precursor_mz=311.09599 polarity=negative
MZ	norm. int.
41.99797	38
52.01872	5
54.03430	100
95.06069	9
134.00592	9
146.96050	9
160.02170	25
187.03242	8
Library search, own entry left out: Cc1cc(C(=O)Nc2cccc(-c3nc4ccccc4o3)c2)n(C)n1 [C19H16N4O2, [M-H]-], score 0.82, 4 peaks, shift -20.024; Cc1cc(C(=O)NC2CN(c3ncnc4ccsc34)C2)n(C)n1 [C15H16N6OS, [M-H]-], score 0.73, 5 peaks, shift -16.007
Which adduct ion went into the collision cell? [M-H]-
What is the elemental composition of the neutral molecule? C16H16N4OS
Which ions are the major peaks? 160.02170 C9H6NS-, 95.06069 C5H7N2-, 41.99797 CNO-
Which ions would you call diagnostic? 41.99797 = cyanate
Any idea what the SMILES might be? Cc1cc(C(=O)NCc2cccnc2-c2ccsc2)n(C)n1
Which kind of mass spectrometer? Orbitrap ID-X
Energy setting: NCE 60%
